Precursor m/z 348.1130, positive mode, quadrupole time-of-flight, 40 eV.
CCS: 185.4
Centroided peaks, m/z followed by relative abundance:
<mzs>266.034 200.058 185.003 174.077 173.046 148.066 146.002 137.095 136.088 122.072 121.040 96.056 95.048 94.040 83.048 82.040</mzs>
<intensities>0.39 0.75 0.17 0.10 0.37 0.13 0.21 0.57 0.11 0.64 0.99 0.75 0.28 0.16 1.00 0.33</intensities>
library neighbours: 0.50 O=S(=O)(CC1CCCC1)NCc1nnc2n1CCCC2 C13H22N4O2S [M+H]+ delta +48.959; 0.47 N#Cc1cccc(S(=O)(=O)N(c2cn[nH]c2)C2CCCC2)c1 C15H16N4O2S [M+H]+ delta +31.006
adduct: [M+H]+
candidate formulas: C15H15ClFN7 (-1.2 ppm), C15H17N5O3S (+1.5 ppm), C22H18ClNO (-5.7 ppm), C11H19F2NO9 (+8.5 ppm); 82 CHNOPSFCl formulas within 10 ppm
formula: C15H17N5O3S
fragments: 122.072 C6H8N3+; 121.040 C6H5N2O+; 96.056 C4H6N3+
smiles: CCc1noc2ncc(S(=O)(=O)Nc3ccnn3CC3CC3)cc12
